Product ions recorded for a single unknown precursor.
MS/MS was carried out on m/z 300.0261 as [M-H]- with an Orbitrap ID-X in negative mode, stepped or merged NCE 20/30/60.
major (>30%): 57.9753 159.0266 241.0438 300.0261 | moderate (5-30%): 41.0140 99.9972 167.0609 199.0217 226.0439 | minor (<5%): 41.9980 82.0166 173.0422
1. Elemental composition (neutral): C14H11N3OS2
2. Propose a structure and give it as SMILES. c1(NC(=O)CSc2ccc3ccccc3c2)nncs1
